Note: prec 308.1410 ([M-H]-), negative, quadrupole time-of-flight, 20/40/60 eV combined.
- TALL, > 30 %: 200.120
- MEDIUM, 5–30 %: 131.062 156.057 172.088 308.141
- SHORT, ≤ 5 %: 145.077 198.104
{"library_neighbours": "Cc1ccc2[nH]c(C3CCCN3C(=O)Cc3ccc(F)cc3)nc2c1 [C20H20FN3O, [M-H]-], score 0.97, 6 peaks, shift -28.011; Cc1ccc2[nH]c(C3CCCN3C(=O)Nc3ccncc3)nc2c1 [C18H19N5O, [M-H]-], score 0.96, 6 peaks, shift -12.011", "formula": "C18H19N3O2", "fragments": "200.120 C12H14N3-; 172.088 C10H10N3-; 156.057 C9H6N3-; 145.077 C9H9N2-; 131.062 C8H7N2-", "smiles": "c1cc2[nH]c(C3CCCN3C(=O)Cc3ccoc3)nc2cc1C"}
